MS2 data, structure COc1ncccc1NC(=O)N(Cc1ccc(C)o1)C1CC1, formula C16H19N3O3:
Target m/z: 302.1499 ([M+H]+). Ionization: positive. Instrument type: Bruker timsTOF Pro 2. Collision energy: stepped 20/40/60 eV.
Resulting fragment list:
- m/z:91.0293, RelativeIntensity:6, id:C5H3N2+
- m/z:92.0371, RelativeIntensity:8, id:C5H4N2+
- m/z:95.0495, RelativeIntensity:28, id:C6H7O+
- m/z:119.0244, RelativeIntensity:5, id:C6H3N2O+
- m/z:123.0557, RelativeIntensity:7, id:C6H7N2O+
- m/z:136.0271, RelativeIntensity:42, id:C6H4N2O2+
- m/z:151.0508, RelativeIntensity:100, id:C7H7N2O2+
- m/z:302.1503, RelativeIntensity:13, id:C16H20N3O3+
Ion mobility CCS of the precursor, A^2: 174.8
